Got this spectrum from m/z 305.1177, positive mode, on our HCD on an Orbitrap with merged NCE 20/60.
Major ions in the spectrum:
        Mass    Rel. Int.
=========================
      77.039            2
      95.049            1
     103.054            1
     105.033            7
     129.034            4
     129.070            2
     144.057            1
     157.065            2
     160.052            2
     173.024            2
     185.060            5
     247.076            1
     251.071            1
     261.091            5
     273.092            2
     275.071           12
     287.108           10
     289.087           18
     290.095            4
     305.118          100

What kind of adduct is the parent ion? [M+H]+
Calculate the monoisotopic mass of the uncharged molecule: 304.1099
Formula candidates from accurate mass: C12H18ClFN4O2 (+0.6 ppm), C13H16N6OS (-0.7 ppm), C7H15F3N6O4 (-0.9 ppm), C20H16O3 (+1.6 ppm), C10H17FN6O2S (-4.4 ppm); 23 CHNOPSFCl formulas within 5 ppm
Formula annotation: C20H16O3
Elemental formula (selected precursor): C20H17O3+
Peak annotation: 289.087 C19H13O3+, 287.108 C20H15O2+, 275.071 C18H11O3+
Based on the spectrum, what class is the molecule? Phenylpropanoids and polyketides > Flavonoids > Pyranoflavonoids
Anyone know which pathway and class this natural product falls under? Shikimates and Phenylpropanoids / Flavonoids
Functional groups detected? benzene ring
Write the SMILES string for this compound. CC1(C)C=Cc2c(ccc3c(=O)cc(-c4ccccc4)oc23)O1
Structure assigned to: 8,8-Dimethyl-2-phenyl-4H,8H-benzo(1,2-b:3,4-b')dipyran-4-one
Reported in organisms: Lonchocarpus subglaucescens
